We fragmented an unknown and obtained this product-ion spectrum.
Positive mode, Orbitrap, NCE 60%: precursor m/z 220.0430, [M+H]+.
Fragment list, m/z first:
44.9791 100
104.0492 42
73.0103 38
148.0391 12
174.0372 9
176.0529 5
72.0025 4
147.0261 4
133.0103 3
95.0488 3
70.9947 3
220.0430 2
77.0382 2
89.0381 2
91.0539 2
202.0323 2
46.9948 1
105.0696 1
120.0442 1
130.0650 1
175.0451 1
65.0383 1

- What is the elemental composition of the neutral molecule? C11H9NO2S
- Molecular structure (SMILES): s1cc(C)nc1-c1ccc(C(=O)O)cc1
